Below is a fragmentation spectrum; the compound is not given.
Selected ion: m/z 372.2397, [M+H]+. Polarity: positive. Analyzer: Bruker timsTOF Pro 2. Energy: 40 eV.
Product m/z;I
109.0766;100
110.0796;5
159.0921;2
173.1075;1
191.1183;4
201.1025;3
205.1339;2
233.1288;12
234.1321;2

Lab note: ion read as [M+H]+, so M = 372.2397 - 1.0073 = 371.2324 Da.
Taking C20H29N5O2 from the 29 candidates at 10 ppm (+0.8 ppm error, RDBE 9).
Main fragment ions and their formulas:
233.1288 C13H17N2O2+, loss of C7H13N3
201.1025 C12H13N2O+, loss of C8H17N3O
191.1183 C11H15N2O+, loss of C9H15N3O
109.0766 C6H9N2+, loss of C14H21N3O2
Annotated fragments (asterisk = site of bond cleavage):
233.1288 *C(=O)C1C2CCC1(c1ccnn1CCOC)C2
201.1025 *CCn1nccc1C12CCC(C1)C2C(*)=O
109.0766 *Cc1cnn(C)c1C
In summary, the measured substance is COCCn1nccc1C12CCC(C1)C2C(=O)N(C)Cc1cnn(C)c1C, of composition C20H29N5O2.
